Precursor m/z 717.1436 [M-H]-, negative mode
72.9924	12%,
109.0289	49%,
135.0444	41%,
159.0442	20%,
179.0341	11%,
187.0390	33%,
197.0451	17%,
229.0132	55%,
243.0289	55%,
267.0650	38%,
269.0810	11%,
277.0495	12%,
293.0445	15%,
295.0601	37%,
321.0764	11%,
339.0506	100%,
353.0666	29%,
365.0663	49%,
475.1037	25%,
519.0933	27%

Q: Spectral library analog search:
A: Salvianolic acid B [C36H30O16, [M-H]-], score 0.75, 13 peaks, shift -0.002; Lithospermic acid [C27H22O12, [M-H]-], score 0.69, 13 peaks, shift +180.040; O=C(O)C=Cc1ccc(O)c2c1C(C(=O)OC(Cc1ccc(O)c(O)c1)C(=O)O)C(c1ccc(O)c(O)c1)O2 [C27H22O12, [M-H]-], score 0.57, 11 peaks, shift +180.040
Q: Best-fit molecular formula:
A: C36H30O16
Q: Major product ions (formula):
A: 365.0663 C20H13O7-; 339.0506 C18H11O7-; 295.0601 C17H11O5-; 267.0650 C16H11O4-; 243.0289 C13H7O5-; 229.0132 C12H5O5-; 135.0444 C8H7O2-; 109.0289 C6H5O2-
Q: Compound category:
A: Aryltetralin lignans
Q: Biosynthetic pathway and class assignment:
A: Shikimates and Phenylpropanoids > Lignans > Neolignans
Q: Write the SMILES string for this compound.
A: O=C(OC(Cc1ccc(O)c(O)c1)C(=O)O)C1=Cc2cc(O)c(O)cc2C(c2ccc(O)c(O)c2)C1C(=O)OC(Cc1ccc(O)c(O)c1)C(=O)O
Q: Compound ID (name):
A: Rabdosiin
Q: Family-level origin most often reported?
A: Boraginaceae
Q: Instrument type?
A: Orbitrap ID-X
Q: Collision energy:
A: NCE 20/30/60 merged
